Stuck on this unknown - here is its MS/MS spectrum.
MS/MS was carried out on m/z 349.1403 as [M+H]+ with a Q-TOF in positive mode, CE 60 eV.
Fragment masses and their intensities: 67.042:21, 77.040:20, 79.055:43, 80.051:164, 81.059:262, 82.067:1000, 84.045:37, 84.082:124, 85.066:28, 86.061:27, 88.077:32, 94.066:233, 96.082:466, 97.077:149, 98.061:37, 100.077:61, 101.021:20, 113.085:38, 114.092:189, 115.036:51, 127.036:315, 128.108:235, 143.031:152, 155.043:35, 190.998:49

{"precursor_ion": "C15H23F2N2O3S+", "fragments": "128.108 C7H14NO+; 127.036 C7H5F2+; 96.082 C6H10N+; 82.067 C5H8N+; 81.059 C5H7N+", "formula": "C15H22F2N2O3S", "rdbe": "5", "groups": "methoxy; tertiary amine; sulfonamide; benzene ring; pyrrolidine; aryl fluoride", "smiles": "Fc1cc(F)c(S(=O)(=O)N(C)CC2CC(OC)CN2C)cc1C"}
